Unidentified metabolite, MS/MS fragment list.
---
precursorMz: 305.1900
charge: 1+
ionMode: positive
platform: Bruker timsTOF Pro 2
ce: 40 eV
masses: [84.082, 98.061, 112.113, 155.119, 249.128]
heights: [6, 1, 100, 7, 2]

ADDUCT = [M+H]+
FORMULA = C14H28N2O3S
SMILES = CCN1CCCCC1C(=O)NCCS(=O)(=O)C(C)(C)C
NAME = 1-ethyl-N-[2-(2-methylpropane-2-sulfonyl)ethyl]piperidine-2-carboxamide
